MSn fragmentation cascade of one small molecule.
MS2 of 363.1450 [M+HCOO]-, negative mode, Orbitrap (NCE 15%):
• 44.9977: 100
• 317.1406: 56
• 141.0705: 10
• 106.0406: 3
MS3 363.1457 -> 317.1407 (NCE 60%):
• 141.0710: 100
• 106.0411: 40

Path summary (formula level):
C20H19N4O3- -(CH2O2)-> C19H17N4O-
1. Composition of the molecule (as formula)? C19H18N4O
2. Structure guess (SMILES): O=C(Cc1cccc2ccccc12)NCCn1ccn2nccc12
